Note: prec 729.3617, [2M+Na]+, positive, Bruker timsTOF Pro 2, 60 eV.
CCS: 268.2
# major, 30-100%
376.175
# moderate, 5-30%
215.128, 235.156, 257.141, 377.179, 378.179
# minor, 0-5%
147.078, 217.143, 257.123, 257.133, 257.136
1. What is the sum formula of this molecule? C19H23N5O2
2. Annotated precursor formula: C38H46N10NaO4+
3. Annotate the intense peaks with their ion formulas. 376.175 C19H23N5NaO2+; 235.156 C12H19N4O+
4. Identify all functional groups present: amide; nitrile; benzene ring; piperidine
5. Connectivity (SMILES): c1(C(C)C)nc(C2CCCCN2C(=O)COc2ccccc2C#N)n[nH]1
